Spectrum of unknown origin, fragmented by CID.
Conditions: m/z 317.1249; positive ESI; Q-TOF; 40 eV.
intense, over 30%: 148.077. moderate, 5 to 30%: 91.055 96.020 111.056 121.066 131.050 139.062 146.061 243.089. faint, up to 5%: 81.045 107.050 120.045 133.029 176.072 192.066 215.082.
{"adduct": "[M+H]+", "formula": "C15H16N4O4", "smiles": "c1(C(=O)N2CCOc3ccccc3C2C(=O)O)cnnn1CC"}
